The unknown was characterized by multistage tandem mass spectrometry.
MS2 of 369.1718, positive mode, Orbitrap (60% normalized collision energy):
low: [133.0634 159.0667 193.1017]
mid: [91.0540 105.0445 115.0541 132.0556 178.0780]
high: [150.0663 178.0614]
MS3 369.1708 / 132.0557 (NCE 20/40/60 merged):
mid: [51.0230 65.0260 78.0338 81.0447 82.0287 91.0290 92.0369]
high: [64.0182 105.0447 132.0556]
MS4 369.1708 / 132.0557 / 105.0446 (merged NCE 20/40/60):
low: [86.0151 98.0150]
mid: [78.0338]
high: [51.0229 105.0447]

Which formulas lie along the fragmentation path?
C23H21N4O+, minus C16H15NO gives C7H6N3+, minus CHN gives C6H5N2+
Q: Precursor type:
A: [M+H]+
Q: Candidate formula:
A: C23H20N4O
Q: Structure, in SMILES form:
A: Cc1nc2nccc(C(=O)N3CCc4ccccc4C3c3ccccc3)c2[nH]1
